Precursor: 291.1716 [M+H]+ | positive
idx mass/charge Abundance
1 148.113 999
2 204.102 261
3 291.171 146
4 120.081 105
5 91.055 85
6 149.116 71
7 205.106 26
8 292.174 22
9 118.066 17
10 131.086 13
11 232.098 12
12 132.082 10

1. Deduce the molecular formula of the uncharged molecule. C16H22N2O3
2. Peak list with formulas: 204.102 C12H14NO2+, 148.113 C10H14N+, 120.081 C8H10N+, 91.055 C7H7+
3. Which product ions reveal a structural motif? 91.055 = benzyl/tropylium
4. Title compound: 1-{2-[ethyl(methyl)amino]-2-phenylacetyl}pyrrolidine-3-carboxylic acid
5. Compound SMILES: CCN(C)C(C(=O)N1CCC(C(=O)O)C1)c1ccccc1
6. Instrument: Bruker timsTOF Pro 2
7. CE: 20/40/60 eV combined
8. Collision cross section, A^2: 166.2
